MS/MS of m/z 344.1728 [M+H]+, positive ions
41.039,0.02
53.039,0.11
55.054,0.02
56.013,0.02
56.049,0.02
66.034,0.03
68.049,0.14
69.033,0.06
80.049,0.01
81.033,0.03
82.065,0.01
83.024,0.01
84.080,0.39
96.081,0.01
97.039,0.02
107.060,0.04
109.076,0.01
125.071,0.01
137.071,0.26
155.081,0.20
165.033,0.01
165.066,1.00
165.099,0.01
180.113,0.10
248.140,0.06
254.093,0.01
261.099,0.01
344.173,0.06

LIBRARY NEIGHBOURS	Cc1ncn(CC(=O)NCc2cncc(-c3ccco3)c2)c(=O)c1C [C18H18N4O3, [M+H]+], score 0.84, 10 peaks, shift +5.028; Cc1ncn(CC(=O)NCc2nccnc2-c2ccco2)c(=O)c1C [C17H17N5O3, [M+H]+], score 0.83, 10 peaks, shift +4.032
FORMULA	C17H21N5O3
FRAGMENTS	165.066 C8H9N2O2+; 137.071 C7H9N2O+; 84.080 C5H10N+
SMILES	Cc1ncn(CC(=O)N2CCCC(Oc3ncccn3)C2)c(=O)c1C
INSTRUMENT	Orbitrap ID-X, MSn scans merged into one pseudo-MS2
COLLISION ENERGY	stepped or merged NCE 20/30/40/60
